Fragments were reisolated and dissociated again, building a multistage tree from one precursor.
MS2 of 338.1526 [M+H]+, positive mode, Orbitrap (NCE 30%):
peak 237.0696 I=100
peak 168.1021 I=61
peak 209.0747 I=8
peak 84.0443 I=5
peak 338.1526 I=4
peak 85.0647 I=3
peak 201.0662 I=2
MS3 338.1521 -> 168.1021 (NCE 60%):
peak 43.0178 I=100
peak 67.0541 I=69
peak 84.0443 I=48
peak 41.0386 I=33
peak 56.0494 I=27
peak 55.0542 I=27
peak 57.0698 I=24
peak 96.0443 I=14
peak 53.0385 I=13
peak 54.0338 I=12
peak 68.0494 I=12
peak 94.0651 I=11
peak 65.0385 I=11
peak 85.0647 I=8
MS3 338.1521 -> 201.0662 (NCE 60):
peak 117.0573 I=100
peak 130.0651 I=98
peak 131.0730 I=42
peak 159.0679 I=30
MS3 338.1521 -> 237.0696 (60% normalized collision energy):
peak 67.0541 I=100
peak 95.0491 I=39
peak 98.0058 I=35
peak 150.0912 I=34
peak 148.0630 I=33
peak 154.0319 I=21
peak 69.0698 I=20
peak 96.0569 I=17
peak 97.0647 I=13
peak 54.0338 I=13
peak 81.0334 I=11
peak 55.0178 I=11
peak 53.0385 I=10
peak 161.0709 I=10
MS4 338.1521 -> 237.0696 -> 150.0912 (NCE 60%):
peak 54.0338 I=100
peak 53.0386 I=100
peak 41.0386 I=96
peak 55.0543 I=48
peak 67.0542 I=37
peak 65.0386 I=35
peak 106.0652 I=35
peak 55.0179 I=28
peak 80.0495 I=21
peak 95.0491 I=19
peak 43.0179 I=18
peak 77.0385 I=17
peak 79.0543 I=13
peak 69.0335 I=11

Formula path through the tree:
C16H24N3O3S+ -(C7H10N2OS)-> C9H14NO2+
C16H24N3O3S+ -(C5H15NOS)-> C11H9N2O2+
C16H24N3O3S+ -(C5H11NO)-> C11H13N2O2S+ -(C2HNOS)-> C9H12NO+
Q: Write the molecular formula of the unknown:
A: C16H23N3O3S
Q: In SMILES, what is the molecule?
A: CC(C)c1cc(=O)n2c(n1)SCC2CC(=O)NCC1CCCO1
